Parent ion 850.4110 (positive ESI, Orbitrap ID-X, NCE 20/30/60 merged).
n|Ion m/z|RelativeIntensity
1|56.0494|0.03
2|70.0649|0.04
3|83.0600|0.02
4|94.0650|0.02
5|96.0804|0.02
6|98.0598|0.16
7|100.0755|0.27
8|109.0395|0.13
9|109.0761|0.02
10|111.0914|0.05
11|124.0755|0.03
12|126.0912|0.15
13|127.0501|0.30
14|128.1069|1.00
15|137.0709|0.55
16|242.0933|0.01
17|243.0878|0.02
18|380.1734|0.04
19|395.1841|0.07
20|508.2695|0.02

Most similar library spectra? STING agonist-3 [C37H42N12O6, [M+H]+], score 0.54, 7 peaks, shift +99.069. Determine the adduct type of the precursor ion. [M+H]+. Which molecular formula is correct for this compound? C42H51N13O7. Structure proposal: CCn1nc(C)cc1C(=O)Nc1nc2cc(C(N)=O)cc(OC)c2n1CC=CCn1c(NC(=O)c2cc(C)nn2CC)nc2cc(C(N)=O)cc(OCCCN3CCOCC3)c21. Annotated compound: diABZI STING agonist-1.
